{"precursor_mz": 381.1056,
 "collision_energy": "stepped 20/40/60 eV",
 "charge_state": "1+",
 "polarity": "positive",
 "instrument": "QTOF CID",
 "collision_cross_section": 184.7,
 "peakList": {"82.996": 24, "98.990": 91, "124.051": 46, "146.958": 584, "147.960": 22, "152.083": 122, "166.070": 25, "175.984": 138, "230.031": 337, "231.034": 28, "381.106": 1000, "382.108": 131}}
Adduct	[M+H]+
Formula	C16H20N4O3S2
Smiles	O=c1cc(N2CCC2)cnn1C1CCCN(S(=O)(=O)c2cccs2)C1
